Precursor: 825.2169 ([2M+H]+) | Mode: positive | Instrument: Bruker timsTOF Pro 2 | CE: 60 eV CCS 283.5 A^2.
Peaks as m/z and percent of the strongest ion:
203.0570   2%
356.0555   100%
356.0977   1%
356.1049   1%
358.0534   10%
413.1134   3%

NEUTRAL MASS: 412.1051
FORMULA: C19H17ClN6O3
